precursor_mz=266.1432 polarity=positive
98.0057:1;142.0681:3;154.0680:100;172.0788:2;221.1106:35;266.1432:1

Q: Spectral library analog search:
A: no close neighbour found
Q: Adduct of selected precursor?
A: [M+H]+
Q: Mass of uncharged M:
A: 265.1361
Q: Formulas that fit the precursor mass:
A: C12H19N5S (-0.7 ppm), C11H21ClFN3O (+0.8 ppm), C10H21FN3O2P (+1.4 ppm), C13H25Cl2N (-1.8 ppm), C11H23NO4S (+4.3 ppm); 6 CHNOPSFCl formulas within 5 ppm
Q: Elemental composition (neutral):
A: C12H19N5S
Q: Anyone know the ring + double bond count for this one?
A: 6
Q: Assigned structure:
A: CC(N)c1cn(Cc2csc(C(C)(C)C)n2)nn1
Q: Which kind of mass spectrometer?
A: Orbitrap ID-X
Q: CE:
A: NCE 15
